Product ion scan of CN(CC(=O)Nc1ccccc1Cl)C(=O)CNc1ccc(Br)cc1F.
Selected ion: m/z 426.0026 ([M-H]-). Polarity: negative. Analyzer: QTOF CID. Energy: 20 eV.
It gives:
278.9784 (int. 100)
126.0122 (int. 72)
298.9846 (int. 70)
197.0491 (int. 54)
221.9573 (int. 16)
426.0044 (int. 11)
78.9197 (int. 8)
235.9361 (int. 3)
